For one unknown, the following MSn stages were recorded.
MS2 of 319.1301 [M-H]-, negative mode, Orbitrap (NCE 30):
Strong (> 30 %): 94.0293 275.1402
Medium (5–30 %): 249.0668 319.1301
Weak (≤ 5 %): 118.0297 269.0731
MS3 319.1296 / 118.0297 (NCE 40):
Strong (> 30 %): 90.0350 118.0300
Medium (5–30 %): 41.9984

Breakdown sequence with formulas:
C16H19N2O5-, minus C9H15NO4 gives C7H4NO-
Q: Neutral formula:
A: C16H20N2O5
Q: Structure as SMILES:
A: O=C(O)C1CCCN(C(=O)c2ccnc(OC3CCOC3)c2)C1
